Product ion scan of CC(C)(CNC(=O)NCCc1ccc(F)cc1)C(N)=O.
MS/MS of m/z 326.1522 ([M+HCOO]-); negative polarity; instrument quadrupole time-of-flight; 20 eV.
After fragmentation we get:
(86.0604 7)
(115.0871 95)
(141.0679 2)
(158.0924 32)
(280.1460 100)
